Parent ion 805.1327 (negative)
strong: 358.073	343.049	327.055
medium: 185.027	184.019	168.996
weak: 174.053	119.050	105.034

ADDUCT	[2M-H]-
FORMULA	C17H16F3NO5S
FRAGMENTS	174.053 C8H7F3N-
SMILES	COc1ccc(CC(=O)O)cc1S(=O)(=O)Nc1ccc(C)c(C(F)(F)F)c1
INSTRUMENT	Bruker timsTOF Pro 2
COLLISION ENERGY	60 eV
CCS	254.2
